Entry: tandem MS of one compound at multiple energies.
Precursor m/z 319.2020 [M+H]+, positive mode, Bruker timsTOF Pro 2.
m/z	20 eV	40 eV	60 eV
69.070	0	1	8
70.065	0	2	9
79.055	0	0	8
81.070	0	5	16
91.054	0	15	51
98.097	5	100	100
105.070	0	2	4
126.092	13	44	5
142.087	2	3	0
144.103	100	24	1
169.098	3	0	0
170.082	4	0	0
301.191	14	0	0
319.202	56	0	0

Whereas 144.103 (C7H14NO2+) is the most intense fragment under gentle conditions, 98.097 (C6H12N+) prevails under harsh ones.
1. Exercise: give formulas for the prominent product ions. 301.191 C18H25N2O2+, 144.103 C7H14NO2+, 126.092 C7H12NO+, 98.097 C6H12N+, 91.054 C7H7+, 81.070 C6H9+
2. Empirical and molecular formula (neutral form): C18H26N2O3
3. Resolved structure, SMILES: C1C(C)CN(C(=O)NCC(C)(C)c2ccccc2)CC1C(=O)O
